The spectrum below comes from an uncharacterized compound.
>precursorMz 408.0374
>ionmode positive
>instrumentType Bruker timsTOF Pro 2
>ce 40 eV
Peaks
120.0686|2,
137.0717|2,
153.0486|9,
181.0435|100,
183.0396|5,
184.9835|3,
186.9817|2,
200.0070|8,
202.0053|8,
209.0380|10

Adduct [M+H]+ -> M = 408.0374 - 1.0073 = 407.0301 Da
Allowing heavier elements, C17H18BrN3O2S fits at -0.5 ppm (RDBE 10).
Fragment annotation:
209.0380 C9H9N2O2S+, loss of C8H10BrN
200.0070 C8H11BrN+, loss of C9H8N2O2S
181.0435 C8H9N2OS+, loss of C9H10BrNO
153.0486 C7H9N2S+, loss of C10H10BrNO2
Spectrum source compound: Cc1ccc(N(C)C(=O)Cc2csc(N3CCCC3=O)n2)cc1Br, C17H18BrN3O2S.
